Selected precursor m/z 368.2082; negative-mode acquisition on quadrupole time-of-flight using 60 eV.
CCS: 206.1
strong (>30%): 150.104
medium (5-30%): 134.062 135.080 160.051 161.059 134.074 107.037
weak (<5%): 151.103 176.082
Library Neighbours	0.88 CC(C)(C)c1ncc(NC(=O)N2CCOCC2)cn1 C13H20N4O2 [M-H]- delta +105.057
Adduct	[M-H]-
Neutral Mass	369.2165
Candidate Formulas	C17H31ClF3N3 (-1.0 ppm), C20H27N5O2 (-2.7 ppm), C16H35NO6S (-8.2 ppm); 32 CHNOPSFCl formulas within 10 ppm
Formula	C20H27N5O2
Precursor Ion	C20H26N5O2-
Fragments	160.051 C8H6N3O-, 150.104 C8H12N3-, 135.080 C9H11O-, 134.074 C7H8N3-, 134.062 C8H8NO-
Smiles	COc1ccccc1N1CCN(C(=O)Nc2cnc(C(C)(C)C)nc2)CC1
